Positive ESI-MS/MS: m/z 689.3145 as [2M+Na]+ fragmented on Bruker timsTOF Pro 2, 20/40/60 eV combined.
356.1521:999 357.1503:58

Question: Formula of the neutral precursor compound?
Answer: C16H23N5OS
Question: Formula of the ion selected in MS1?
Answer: C32H46N10NaO2S2+
Question: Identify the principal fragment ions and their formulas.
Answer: 356.1521 C16H23N5NaOS+
